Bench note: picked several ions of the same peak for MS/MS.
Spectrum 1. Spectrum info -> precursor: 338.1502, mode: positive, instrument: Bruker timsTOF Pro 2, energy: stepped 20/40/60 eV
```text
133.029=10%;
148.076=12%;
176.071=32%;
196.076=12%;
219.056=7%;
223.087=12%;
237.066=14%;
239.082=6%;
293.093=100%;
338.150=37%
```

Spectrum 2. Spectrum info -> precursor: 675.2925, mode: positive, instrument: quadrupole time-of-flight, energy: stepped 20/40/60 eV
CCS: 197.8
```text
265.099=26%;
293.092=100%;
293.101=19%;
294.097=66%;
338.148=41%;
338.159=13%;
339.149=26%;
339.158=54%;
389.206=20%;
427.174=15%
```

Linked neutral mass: 337.1429 from 338.1502 as [M+H]+; 337.1426 from 675.2925 as [2M+H]+
Q: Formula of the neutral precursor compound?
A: C19H19N3O3
Q: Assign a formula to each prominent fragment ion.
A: from the [M+H]+ precursor, 293.093 C17H13N2O3+; 237.066 C14H9N2O2+; 223.087 C14H11N2O+; 196.076 C13H10NO+; 176.071 C10H10NO2+
Q: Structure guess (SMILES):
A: CN(C)C(=O)c1cccc(C(=O)Nc2ccc3c(c2)NC(=O)CC3)c1
